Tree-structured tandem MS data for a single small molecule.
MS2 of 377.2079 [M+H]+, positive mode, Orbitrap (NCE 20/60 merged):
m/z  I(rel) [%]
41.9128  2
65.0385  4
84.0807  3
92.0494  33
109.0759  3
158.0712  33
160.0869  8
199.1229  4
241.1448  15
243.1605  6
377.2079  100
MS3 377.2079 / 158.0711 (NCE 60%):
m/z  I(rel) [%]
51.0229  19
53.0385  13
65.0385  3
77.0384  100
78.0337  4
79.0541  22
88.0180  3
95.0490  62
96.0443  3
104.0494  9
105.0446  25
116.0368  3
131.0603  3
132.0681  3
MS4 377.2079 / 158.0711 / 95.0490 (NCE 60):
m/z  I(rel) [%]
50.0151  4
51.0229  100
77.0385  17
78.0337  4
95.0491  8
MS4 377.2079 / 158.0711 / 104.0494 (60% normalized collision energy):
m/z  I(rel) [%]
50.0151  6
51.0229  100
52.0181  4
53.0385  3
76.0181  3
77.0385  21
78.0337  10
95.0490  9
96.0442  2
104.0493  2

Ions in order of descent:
C21H25N6O+, minus C12H17N3O gives C9H8N3+, minus C2H2N2 gives C7H6N+
{"formula": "C21H24N6O", "smiles": "C1CCCCN1c1nc(C(=O)NCc2cccnc2)nc2nc(C)cc(C)c12", "name": "5,7-DIMETHYL-4-(PIPERIDIN-1-YL)-N-[(PYRIDIN-3-YL)METHYL]PYRIDO[2,3-D]PYRIMIDINE-2-CARBOXAMIDE"}
